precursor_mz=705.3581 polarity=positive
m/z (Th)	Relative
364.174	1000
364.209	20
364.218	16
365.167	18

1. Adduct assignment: [2M+Na]+
2. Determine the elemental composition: C18H23N5O2
3. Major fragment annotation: 364.174 C18H23N5NaO2+
4. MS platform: Bruker timsTOF Pro 2
5. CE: 40 eV
6. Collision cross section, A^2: 287.1
